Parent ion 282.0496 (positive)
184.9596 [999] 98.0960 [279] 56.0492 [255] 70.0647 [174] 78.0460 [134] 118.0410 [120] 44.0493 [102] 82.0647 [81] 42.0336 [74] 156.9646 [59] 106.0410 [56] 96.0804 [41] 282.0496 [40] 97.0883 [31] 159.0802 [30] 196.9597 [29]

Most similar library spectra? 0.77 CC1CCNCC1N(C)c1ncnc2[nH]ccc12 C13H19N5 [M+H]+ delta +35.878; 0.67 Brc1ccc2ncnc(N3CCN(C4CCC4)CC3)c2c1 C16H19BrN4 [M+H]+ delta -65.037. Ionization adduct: [M+H]+. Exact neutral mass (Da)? 281.0415. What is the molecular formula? C13H16BrNO. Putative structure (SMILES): Brc1ccc2c(c1)CCC1(CCNCC1)O2. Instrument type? Orbitrap ID-X. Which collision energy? 60% (normalized).
